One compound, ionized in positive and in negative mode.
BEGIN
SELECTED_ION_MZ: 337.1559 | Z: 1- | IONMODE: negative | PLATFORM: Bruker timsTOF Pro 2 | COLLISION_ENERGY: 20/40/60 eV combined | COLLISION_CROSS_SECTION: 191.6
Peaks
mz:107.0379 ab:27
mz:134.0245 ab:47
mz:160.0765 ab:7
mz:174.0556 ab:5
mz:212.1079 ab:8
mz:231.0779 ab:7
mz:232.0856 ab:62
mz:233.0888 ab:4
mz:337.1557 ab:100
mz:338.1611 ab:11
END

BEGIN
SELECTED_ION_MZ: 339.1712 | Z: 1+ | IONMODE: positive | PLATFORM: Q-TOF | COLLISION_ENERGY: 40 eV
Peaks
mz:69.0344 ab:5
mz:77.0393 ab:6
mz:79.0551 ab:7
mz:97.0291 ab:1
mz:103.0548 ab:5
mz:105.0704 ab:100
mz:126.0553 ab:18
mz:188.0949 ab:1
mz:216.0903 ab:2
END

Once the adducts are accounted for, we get 338.1632 from 337.1559 as [M-H]-; 338.1639 from 339.1712 as [M+H]+.
1. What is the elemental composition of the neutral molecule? C20H22N2O3
2. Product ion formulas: from the [M-H]- precursor, 232.0856 C12H12N2O3-, 231.0779 C12H11N2O3-, 212.1079 C14H14NO-, 134.0245 C7H4NO2-, 107.0379 C6H5NO-
3. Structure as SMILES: CNC(=O)C1(C(=O)Nc2cccc(OCc3cccc(C)c3)c2)CC1
